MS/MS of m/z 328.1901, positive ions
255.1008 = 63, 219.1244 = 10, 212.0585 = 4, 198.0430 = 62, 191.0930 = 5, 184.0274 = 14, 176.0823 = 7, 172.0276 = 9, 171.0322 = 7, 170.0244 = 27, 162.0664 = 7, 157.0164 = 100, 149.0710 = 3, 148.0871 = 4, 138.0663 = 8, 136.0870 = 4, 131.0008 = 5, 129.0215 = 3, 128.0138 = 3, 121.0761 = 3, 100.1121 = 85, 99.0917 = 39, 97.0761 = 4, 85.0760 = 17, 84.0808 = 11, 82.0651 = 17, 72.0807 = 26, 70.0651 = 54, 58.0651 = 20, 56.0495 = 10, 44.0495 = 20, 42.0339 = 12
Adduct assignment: [M+H]+. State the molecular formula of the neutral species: C15H26ClN5O. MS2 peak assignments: 255.1008 C11H16ClN4O+, 198.0430 C8H9ClN3O+, 157.0164 C6H6ClN2O+, 100.1121 C6H14N+, 70.0651 C4H8N+. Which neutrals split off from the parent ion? C4H11N (diethylamine) to 255.1008. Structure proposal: CCN(CC)CCn1ncc(N2CCN(C)CC2)c(Cl)c1=O. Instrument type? Orbitrap ID-X. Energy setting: NCE 60%.
